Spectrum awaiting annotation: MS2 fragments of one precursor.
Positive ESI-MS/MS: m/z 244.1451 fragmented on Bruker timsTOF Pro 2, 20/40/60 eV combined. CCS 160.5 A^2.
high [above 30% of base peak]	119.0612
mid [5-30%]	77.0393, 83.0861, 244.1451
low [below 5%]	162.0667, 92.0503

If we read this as [M+H]+, the neutral should be 244.1451 - 1.0073 = 243.1378 Da.
The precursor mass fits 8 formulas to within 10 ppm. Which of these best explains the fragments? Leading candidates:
C6H19ClFN7 +1.5 ppm, 74%
C14H17N3O +2.7 ppm, 100%
C12H22NO2P -4.1 ppm, 100%
C13H22ClNO -4.8 ppm, 82%
C7H14FN9 +9.1 ppm, 100%
Fragments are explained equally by C14H17N3O and C7H14FN9; identified formula C14H17N3O (+2.7 ppm, RDBE 8).
Product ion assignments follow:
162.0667 C8H8N3O+, loss of C6H10
119.0612 C7H7N2+, loss of C7H11NO
83.0861 C6H11+, loss of C8H7N3O
77.0393 C6H5+, loss of C8H13N3O; phenyl
Each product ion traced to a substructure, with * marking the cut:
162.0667 *Nc1nc(-c2ccccc2)no1
83.0861 *C1CCCCC1
77.0393 *c1ccccc1
The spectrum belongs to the C14H17N3O compound c1ccc(-c2noc(NC3CCCCC3)n2)cc1.
